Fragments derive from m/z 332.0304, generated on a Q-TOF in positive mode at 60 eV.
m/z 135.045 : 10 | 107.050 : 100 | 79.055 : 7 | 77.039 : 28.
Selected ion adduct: [M+H]+
Anyone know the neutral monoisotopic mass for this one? 331.0223
Formulas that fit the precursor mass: C14H9ClF3NO3 (+2.5 ppm), C18H6FN3OS (+4.7 ppm), C12H9Cl2F2N5 (+8.5 ppm); 99 CHNOPSFCl formulas within 10 ppm
Predicted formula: C14H9ClF3NO3
Key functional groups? carboxylic acid, benzene ring, pyridine, trifluoromethyl, aryl chloride
Give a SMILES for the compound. O=C(O)c1ccc(Cn2cc(C(F)(F)F)cc(Cl)c2=O)cc1
